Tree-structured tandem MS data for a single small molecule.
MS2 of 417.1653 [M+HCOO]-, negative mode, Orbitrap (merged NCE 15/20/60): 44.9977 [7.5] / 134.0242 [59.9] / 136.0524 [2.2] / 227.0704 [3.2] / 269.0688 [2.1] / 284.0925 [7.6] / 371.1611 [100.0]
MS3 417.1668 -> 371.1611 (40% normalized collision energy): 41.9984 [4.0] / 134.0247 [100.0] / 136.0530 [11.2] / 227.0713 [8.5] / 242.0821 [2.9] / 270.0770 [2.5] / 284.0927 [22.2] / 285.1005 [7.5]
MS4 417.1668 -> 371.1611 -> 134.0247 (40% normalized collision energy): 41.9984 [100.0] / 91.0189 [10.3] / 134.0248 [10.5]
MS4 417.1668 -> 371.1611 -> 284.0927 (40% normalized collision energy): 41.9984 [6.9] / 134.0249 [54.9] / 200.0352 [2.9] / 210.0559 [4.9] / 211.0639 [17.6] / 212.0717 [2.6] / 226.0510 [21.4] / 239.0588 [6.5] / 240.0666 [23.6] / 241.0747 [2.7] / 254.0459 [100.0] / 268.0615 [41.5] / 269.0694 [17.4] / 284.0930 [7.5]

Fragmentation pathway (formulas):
C21H25N2O7- -(CH2O2)-> C20H23N2O5- -(C13H19NO3)-> C7H4NO2-
C21H25N2O7- -(CH2O2)-> C20H23N2O5- -(C4H9NO)-> C16H14NO4-
FORMULA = C20H24N2O5
SMILES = O(CC(=O)N(C)C)c1cccc(NC(=O)c2cc(OC)c(C)c(OC)c2)c1
